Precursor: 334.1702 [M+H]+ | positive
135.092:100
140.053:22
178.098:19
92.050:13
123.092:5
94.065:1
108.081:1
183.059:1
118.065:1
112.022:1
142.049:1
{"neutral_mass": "333.1623", "formula": "C16H23N5OS", "fragments": "178.098 C9H12N3O+; 140.053 C7H10NS+; 135.092 C8H11N2+; 123.092 C7H11N2+; 92.050 C6H6N+", "smiles": "c1ccc(CNC(=O)NC(CC)c2nc(C)cs2)c(N(C)C)n1", "instrument": "Bruker timsTOF Pro 2", "collision_energy": "40 eV", "ccs": "177.9"}
